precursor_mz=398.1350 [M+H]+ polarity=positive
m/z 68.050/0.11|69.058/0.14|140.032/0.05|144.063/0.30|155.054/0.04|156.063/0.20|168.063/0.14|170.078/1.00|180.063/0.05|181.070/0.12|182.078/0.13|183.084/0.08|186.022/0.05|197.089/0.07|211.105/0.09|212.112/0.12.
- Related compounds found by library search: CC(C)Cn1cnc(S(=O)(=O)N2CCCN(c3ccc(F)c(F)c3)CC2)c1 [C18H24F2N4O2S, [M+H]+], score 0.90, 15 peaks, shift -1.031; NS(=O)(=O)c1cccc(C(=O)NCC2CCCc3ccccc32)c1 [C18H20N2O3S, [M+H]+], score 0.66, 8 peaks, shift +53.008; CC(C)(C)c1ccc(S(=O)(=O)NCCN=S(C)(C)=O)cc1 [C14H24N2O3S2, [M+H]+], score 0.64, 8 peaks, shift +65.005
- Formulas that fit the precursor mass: C11H27ClF2N5O2PS (-0.6 ppm), C18H21F2N3O3S (+1.4 ppm), C29H16FN (+2.6 ppm), C15H28ClN3O3S2 (+4.2 ppm); 142 CHNOPSFCl formulas within 10 ppm
- Empirical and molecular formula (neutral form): C18H21F2N3O3S
- Annotate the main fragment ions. 170.078 C9H10F2N+; 156.063 C8H8F2N+; 144.063 C7H8F2N+
- Which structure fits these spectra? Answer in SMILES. CCOc1ccc(S(=O)(=O)N2CCCN(c3ccc(F)c(F)c3)CC2)cn1
- Instrument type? Bruker timsTOF Pro 2
- Energy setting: 40 eV
- CCS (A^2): 190.2
